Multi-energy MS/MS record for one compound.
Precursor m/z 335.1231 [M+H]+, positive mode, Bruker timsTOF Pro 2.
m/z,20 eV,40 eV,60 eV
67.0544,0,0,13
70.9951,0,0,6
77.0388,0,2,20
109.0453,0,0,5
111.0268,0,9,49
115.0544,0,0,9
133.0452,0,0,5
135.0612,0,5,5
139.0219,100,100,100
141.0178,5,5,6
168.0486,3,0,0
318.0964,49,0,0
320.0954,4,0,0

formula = C17H19FN2O2S
name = 3-[(2,5-dimethylthiophen-3-yl)formamido]-2-[(4-fluorophenyl)methyl]propanamide
smiles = Cc1cc(C(=O)NCC(Cc2ccc(F)cc2)C(N)=O)c(C)s1
